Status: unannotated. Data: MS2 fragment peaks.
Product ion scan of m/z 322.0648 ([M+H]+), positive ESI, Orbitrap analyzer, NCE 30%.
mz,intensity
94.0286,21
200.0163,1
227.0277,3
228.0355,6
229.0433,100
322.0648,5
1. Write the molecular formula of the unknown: C17H11N3O2S
2. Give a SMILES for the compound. O=c1c2cc(-c3ccccc3)sc2ncn1N=Cc1ccco1
